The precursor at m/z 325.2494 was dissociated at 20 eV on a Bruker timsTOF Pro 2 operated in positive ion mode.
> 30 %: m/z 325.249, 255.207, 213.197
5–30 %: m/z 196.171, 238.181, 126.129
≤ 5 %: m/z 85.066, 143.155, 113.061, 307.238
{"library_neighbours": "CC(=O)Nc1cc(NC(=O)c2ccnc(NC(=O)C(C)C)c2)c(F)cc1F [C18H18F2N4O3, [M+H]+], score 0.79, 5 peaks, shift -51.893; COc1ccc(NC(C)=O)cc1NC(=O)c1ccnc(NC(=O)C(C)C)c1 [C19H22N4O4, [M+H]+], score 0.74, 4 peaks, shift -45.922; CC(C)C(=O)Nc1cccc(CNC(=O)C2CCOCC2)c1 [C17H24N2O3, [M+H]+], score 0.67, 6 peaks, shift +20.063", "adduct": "[M+H]+", "neutral_mass": "324.2413", "formula": "C18H32N2O3", "precursor_ion": "C18H33N2O3+", "smiles": "CCCC(=O)NCC1CCC(CNC(=O)C2CCOCC2)CC1"}
